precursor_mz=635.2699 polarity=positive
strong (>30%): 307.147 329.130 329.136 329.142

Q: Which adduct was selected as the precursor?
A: [2M+Na]+
Q: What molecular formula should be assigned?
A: C16H22N2O2S
Q: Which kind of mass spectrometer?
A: Bruker timsTOF Pro 2
Q: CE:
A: 20 eV
Q: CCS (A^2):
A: 240.6
